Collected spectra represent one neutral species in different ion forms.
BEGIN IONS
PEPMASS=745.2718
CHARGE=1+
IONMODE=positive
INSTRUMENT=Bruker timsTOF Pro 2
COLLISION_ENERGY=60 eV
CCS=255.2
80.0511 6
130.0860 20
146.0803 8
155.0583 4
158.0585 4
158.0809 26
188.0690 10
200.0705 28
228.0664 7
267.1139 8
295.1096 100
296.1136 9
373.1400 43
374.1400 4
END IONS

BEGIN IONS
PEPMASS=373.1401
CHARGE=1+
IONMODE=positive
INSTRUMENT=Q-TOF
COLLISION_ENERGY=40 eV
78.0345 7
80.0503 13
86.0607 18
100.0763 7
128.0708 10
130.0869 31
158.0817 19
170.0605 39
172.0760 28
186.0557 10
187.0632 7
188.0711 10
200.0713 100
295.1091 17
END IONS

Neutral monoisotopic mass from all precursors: 372.1323 from 745.2718 as [2M+H]+, 372.1328 from 373.1401 as [M+H]+.
1. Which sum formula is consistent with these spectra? C19H20N2O6
2. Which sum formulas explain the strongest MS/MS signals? from the [2M+H]+ precursor, 373.1400 C19H21N2O6+; 295.1096 C17H15N2O3+; 200.0705 C12H10NO2+; 158.0809 C7H12NO3+; 130.0860 C6H12NO2+
3. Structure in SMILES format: COC(=O)C1CC(O)CN1C(=O)COc1ccc(Oc2ccccn2)cc1
